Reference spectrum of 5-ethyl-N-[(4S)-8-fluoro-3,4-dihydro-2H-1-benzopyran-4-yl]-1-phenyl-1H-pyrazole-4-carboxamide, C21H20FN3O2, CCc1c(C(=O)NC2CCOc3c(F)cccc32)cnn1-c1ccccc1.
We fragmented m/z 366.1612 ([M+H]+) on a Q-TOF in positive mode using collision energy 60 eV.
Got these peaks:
77.039 / 47
103.055 / 37
104.051 / 18
117.058 / 15
118.066 / 20
123.061 / 18 C8H8F+
132.082 / 100
145.078 / 30
158.085 / 19
173.108 / 27
184.064 / 41
199.088 / 17
